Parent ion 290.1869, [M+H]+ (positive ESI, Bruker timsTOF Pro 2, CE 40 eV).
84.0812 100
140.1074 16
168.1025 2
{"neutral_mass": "289.1790", "candidate_formulas": "C16H23N3O2 (+2.1 ppm), C14H28NO3P (-3.7 ppm), C15H28ClNO2 (-4.3 ppm), C11H24ClN7 (+5.0 ppm); 9 CHNOPSFCl formulas within 10 ppm", "formula": "C16H23N3O2", "rdbe": "7", "smiles": "CCC(=O)N1CCCCC1C(=O)NCc1ncccc1C"}
